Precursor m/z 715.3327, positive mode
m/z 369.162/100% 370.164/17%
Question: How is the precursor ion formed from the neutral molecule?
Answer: [2M+Na]+
Question: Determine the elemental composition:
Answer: C19H26N2O2S
Question: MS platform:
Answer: Bruker timsTOF Pro 2
Question: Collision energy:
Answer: 60 eV
Question: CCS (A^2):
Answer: 273.9
